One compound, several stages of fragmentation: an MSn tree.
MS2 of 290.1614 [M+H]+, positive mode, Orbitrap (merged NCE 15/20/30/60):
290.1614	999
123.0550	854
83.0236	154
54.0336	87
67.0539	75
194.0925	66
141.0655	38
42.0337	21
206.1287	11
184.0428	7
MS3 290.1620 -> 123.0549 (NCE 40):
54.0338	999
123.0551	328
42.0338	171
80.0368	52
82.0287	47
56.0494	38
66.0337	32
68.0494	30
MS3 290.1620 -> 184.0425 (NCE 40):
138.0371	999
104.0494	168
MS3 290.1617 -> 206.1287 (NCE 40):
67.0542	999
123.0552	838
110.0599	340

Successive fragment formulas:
C14H20N5O2+ -(C8H13N3O)-> C6H7N2O+
C14H20N5O2+ -(C3H4N2O)-> C11H16N3O+
Question: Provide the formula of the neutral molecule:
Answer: C14H19N5O2
Question: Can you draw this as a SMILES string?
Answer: Cc1cc(C(=O)N2CCC(c3nc(C)no3)CC2)n(C)n1
